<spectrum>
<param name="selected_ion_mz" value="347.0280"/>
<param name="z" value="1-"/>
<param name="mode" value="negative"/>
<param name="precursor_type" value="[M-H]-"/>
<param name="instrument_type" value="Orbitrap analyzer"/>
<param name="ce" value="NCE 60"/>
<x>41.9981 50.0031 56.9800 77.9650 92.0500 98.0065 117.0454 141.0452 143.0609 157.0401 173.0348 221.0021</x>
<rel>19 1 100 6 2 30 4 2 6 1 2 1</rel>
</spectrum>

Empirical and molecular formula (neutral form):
C14H12N4O3S2
Give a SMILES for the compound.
Cc1ncc(C(=O)NS(=O)(=O)c2cnn(-c3ccccc3)c2)s1
